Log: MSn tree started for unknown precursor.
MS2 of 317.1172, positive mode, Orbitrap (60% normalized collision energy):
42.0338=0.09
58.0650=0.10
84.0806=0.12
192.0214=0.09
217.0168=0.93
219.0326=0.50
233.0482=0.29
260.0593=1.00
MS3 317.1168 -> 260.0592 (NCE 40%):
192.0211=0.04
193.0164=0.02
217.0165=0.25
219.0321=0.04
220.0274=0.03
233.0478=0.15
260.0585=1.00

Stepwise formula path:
C16H18ClN4O+ -(C3H7N)-> C13H11ClN3O+
- In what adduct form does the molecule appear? [M+H]+
- MolecularFormula: C16H17ClN4O
- Output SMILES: c12nc(C)nc(N3CCN(C)CC3)c1oc1ccc(Cl)cc12
- Molecule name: H4 Receptor antagonist 1
